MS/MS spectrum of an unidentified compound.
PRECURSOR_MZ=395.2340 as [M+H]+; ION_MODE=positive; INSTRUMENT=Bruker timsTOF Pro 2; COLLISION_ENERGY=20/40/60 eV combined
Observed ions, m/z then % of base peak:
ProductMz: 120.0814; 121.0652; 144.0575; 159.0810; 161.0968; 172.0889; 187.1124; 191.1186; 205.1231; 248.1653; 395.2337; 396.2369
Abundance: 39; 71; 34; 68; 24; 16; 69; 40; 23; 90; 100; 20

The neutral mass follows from [M+H]+ as 395.2340 - 1.0073 = 394.2267 Da.
Got 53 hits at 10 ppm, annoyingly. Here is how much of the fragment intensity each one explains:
C21H31FN2O4 -0.2 ppm, 96%
C24H30N2O3 +2.7 ppm, 96%
C19H31ClN6O +4.9 ppm, 96%
Tie-break: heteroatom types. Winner C24H30N2O3 (+2.7 ppm, RDBE 11); runner-up C21H31FN2O4 needs more element kinds.
Which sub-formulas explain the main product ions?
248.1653 C15H22NO2+, loss of C9H9NO
205.1231 C13H17O2+, loss of C11H14N2O
191.1186 C11H15N2O+, loss of C13H16O2
187.1124 C13H15O+, loss of C11H16N2O2
161.0968 C11H13O+, loss of C13H18N2O2
159.0810 C11H11O+, loss of C13H20N2O2
144.0575 C10H8O+, loss of C14H23N2O2
121.0652 C8H9O+, loss of C16H22N2O2
120.0814 C8H10N+, loss of C16H21NO3
The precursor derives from 1-(2,3-dihydro-1H-indol-1-yl)-2-({[4-(4-methoxyphenyl)oxan-4-yl]methyl}amino)propan-1-one (C24H30N2O3), SMILES COc1ccc(C2(CNC(C)C(=O)N3CCc4ccccc43)CCOCC2)cc1.
